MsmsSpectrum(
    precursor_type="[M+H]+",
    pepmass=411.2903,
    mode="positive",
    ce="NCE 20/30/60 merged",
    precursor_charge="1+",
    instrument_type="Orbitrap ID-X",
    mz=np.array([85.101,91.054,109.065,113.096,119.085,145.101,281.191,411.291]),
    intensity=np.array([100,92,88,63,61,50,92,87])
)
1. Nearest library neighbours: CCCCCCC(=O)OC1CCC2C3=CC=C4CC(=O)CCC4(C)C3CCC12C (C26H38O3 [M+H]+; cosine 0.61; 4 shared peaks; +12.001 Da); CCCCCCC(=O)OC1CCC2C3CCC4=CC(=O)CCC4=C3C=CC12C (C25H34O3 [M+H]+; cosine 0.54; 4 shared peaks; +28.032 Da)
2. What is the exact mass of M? 410.2821
3. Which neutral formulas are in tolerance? C27H38O3 (+2.3 ppm), C17H36F2N6O3 (+3.2 ppm), C22H39ClN4O (+4.3 ppm); 19 CHNOPSFCl formulas within 5 ppm
4. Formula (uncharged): C27H38O3
5. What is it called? norethisteroneenanthate
6. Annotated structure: C#CC1(OC(=O)CCCCCC)CCC2C3CCC4=CC(=O)CCC4C3CCC21C
